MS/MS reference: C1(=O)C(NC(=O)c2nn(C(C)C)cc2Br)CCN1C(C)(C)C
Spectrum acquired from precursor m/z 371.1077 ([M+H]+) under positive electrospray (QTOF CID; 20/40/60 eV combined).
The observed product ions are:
+++ [30-100%]: 172.935 [C4H2BrN2O+], 315.046 [C11H16BrN4O2+], 214.982 [C7H8BrN2O+], 371.109 [C15H24BrN4O2+], 297.035 [C11H14BrN4O+]
++ [5-30%]: 269.040 [C10H14BrN4+], 84.045 [C4H6NO+], 353.098 [C15H22BrN4O+]
